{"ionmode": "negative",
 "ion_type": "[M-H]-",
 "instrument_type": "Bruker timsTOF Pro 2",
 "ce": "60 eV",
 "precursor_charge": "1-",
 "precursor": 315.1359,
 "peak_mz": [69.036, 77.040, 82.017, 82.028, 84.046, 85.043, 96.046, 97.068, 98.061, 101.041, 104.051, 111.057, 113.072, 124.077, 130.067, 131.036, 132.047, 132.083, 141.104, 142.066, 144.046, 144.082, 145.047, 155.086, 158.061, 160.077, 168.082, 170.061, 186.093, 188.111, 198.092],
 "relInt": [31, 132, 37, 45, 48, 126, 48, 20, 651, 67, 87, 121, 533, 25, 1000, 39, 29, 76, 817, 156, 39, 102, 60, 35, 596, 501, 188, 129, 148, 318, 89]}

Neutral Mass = 316.1423
Precursor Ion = C17H19N2O4-
Fragments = 158.061 C10H8NO-, 130.067 C9H8N-, 98.061 C5H8NO-
Formula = C17H20N2O4
Smiles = O=C(O)C(=O)N1CCN(C(=O)C2(c3ccccc3)CCC2)CC1
